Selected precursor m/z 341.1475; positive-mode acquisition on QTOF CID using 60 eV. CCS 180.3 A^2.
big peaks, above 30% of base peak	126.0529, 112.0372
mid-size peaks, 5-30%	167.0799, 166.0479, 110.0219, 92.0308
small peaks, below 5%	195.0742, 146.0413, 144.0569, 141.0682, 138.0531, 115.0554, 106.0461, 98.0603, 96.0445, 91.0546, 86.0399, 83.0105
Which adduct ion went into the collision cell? [M+H]+
Neutral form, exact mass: 340.1399
Precursor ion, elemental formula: C17H20F3N2O2+
Fragment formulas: 166.0479 C6H7F3NO+, 126.0529 C4H7F3N+, 112.0372 C3H5F3N+, 110.0219 C3H3F3N+, 92.0308 C3H4F2N+
m/z 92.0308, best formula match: C3H4F2N+
The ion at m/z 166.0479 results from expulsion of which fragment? C11H13NO
Empirical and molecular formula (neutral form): C17H19F3N2O2
Calculate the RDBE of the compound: 8
What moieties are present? lactam, phenol, tertiary amine, benzene ring, trifluoromethyl
What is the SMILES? O=C1C(N2CC=C(c3ccc(O)cc3)CC2)CCN1CC(F)(F)F
